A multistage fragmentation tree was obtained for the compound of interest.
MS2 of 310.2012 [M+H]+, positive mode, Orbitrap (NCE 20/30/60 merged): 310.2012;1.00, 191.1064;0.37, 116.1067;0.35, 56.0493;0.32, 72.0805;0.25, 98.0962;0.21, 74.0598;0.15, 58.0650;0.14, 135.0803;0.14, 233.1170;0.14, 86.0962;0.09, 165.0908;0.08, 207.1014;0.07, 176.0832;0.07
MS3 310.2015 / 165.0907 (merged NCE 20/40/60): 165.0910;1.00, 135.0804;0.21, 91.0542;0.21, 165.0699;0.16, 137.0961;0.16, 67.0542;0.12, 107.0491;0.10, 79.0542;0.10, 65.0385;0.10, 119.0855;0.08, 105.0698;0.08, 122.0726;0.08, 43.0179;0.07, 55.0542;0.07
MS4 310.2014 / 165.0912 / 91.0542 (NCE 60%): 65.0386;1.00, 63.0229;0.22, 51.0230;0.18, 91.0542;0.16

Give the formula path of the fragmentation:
C17H28NO4+, minus C7H15NO2 gives C10H13O2+
1. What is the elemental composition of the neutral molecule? C17H27NO4
2. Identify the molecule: Metipranolol
3. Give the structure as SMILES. CC(=O)Oc1c(C)cc(OCC(O)CNC(C)C)c(C)c1C
